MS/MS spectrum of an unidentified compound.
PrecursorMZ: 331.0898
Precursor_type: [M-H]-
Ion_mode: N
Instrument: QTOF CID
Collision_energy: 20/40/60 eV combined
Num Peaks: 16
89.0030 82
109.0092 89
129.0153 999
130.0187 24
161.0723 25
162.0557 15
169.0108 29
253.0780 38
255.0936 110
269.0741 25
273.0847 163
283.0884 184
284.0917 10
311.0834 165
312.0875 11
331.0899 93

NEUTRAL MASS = 332.0972
PRECURSOR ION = C17H13F2N2O3-
FRAGMENTS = 311.0834 C17H12FN2O3-; 283.0884 C16H12FN2O2-; 273.0847 C15H11F2N2O-; 255.0936 C15H12FN2O-; 129.0153 C6H3F2O-
NEUTRAL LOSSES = FH (hydrogen fluoride) to 311.0834
FORMULA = C17H14F2N2O3
RDBE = 11
GROUPS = amide; lactam; benzene ring; aryl fluoride
NAME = 2-(2,5-difluorophenoxy)-N-(2-oxo-1,2,3,4-tetrahydroquinolin-6-yl)acetamide
SMILES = O=C(COc1cc(F)ccc1F)Nc1ccc2c(c1)CCC(=O)N2
